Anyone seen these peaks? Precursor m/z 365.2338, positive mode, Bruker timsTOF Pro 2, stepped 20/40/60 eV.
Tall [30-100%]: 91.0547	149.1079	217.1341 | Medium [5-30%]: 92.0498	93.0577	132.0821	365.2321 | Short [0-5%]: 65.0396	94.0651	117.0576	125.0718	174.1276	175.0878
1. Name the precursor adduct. [M+H]+
2. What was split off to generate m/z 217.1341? C9H12N2
3. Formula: C22H28N4O
4. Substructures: tertiary amine, urea, benzene ring, pyridine, piperidine
5. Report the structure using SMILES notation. O=C(NC1CCN(Cc2ccccc2)CC1)N(Cc1ccccn1)C1CC1
6. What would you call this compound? 3-(1-benzylpiperidin-4-yl)-1-cyclopropyl-1-[(pyridin-2-yl)methyl]urea
